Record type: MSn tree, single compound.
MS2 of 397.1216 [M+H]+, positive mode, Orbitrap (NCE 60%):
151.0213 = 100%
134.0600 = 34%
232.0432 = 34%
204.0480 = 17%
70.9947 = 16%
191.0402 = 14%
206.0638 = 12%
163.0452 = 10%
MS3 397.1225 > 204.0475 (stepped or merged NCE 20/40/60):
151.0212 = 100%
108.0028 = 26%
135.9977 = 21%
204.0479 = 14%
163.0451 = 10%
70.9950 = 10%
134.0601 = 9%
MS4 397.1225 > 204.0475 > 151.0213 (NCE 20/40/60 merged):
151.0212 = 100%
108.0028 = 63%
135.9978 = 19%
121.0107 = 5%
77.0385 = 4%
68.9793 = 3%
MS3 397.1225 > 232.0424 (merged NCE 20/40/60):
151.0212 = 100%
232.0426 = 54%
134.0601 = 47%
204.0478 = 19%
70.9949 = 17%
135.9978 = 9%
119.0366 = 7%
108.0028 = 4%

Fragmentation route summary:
C21H21N2O4S+ -(C10H11NO3)-> C11H10NOS+ -(C3H3N)-> C8H7OS+
C21H21N2O4S+ -(C9H11NO2)-> C12H10NO2S+
FORMULA	C21H20N2O4S
CLASS	Organic acids and derivatives > Carboxylic acids and derivatives > Amino acids, peptides, and analogues
SMILES	O(C)c1cccc(-c2nc(C)c(C(=O)NC(Cc3ccccc3)C(=O)O)s2)c1
NAME	EiM08-12838
